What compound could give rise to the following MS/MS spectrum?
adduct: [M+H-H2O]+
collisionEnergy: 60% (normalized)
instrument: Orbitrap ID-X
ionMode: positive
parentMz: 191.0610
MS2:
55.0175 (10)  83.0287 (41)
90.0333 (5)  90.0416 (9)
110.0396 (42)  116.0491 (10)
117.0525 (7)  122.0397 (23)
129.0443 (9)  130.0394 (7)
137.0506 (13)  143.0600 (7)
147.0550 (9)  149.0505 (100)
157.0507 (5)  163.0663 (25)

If [M+H-H2O]+ is correct, the neutral compound is 191.0610 + 17.0033 = 208.0643 Da.
Considering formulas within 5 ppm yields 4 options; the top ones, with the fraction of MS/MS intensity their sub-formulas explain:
C10H9FN2O2 -2.5 ppm, 91%
C13H8N2O +3.0 ppm, 10%
C11H13O2P -4.9 ppm, 11%
Peak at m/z 149.0505: consistent with C8H6FN2+ from C10H9FN2O2, impossible for C11H13O2P.
Formula C10H9FN2O2 matches the most product ion signal (-2.5 ppm, 7 rings plus double bonds).
Reading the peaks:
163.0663 C9H8FN2+, loss of carbon monoxide (CO)
149.0505 C8H6FN2+, loss of C2H2O
143.0600 C9H7N2+, loss of CHFO
137.0506 C7H6FN2+, loss of C3H2O
129.0443 C8H5N2+, loss of C2H3FO
116.0491 C8H6N+, loss of C2H2FNO
55.0175 C3H3O+, loss of C7H5FN2
These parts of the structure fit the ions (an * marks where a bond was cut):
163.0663 *CCc1nc2c(F)cccc2[nH]1
149.0505 *Cc1nc2c(F)cccc2[nH]1
143.0600 *CCc1nc2c(*)cccc2[nH]1
137.0506 *c1nc2c(F)cccc2[nH]1
Answer: 3-(4-fluoro-1H-1,3-benzodiazol-2-yl)propanoic acid; C10H9FN2O2; c12nc(CCC(=O)O)[nH]c1cccc2F
